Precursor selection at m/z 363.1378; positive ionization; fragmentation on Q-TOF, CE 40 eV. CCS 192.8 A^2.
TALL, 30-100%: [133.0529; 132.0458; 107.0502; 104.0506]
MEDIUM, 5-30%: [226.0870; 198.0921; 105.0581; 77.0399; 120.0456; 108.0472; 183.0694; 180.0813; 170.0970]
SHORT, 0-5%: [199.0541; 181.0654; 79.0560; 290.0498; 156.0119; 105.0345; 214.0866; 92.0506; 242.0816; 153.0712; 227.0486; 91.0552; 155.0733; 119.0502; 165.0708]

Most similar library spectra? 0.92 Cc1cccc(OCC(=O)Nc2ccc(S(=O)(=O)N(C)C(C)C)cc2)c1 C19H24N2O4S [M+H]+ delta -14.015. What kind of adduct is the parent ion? [M+H]+. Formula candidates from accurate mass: C11H22N8O2S2 (-0.5 ppm), C18H22N2O4S (+1.4 ppm), C13H29Cl2N2O3P (+3.4 ppm), C12H24F2N2O6S (-4.9 ppm); 103 CHNOPSFCl formulas within 10 ppm. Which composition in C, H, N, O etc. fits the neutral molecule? C18H22N2O4S. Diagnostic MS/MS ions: 77.0399 = phenyl. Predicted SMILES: CC(C)N(C)S(=O)(=O)c1ccc(NC(=O)COc2ccccc2)cc1.
